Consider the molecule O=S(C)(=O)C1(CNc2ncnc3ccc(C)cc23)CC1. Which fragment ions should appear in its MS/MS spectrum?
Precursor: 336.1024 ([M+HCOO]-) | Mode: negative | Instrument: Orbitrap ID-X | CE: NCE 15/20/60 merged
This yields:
strong (>30%): 290.0970 78.9853
medium (5-30%): 119.0166 63.9618
weak (<5%): 44.9977
